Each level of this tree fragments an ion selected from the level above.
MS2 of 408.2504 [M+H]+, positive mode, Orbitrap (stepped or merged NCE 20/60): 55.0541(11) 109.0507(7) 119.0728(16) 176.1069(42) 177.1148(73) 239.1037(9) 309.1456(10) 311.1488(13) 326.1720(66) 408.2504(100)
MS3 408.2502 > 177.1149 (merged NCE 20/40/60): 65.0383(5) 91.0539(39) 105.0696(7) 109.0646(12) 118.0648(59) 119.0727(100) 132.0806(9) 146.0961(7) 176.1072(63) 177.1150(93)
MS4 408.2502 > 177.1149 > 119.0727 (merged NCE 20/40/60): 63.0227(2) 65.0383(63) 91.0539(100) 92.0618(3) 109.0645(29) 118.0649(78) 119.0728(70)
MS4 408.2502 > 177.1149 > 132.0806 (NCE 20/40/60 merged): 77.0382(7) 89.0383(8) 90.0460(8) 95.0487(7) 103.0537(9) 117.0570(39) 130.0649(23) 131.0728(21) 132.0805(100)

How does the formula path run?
C22H30N7O+ -(C11H15N6)-> C11H15NO+ -(C3H6O)-> C8H9N+
C22H30N7O+ -(C11H15N6)-> C11H15NO+ -(C2H5O)-> C9H10N+
Question: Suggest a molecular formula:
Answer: C22H29N7O
Question: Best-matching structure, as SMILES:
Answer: Cc1cc(N2CCOCC2)ccc1Nc1nc(NC2CCCCC2)c2[nH]cnc2n1
